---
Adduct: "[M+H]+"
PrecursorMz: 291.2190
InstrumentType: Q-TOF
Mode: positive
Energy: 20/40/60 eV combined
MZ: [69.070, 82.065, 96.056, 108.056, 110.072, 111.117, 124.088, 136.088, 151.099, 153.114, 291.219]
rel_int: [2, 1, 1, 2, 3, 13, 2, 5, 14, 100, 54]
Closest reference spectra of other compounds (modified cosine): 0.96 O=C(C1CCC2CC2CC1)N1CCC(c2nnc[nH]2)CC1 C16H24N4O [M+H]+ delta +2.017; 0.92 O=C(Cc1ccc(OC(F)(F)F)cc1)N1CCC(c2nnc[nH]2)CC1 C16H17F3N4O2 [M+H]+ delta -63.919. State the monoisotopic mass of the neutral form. 290.2107. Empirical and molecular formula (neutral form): C16H26N4O. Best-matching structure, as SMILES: CCC1CCC(C(=O)N2CCC(c3nnc[nH]3)CC2)CC1. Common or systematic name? 1-[(1s,4r)-4-ethylcyclohexanecarbonyl]-4-(4H-1,2,4-triazol-3-yl)piperidine.
